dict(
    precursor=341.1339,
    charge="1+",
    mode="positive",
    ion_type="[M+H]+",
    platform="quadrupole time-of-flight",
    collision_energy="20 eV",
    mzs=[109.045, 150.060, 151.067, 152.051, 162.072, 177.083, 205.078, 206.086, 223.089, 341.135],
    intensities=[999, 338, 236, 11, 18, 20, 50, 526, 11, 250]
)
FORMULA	C16H21FN2O3S
RDBE	7
GROUPS	sulfone; benzene ring; aryl fluoride
SMILES	CC(C)CCS(=O)(=O)C(C)c1nc(Cc2ccc(F)cc2)no1
NAME	3-[(4-fluorophenyl)methyl]-5-[1-(3-methylbutanesulfonyl)ethyl]-1,2,4-oxadiazole
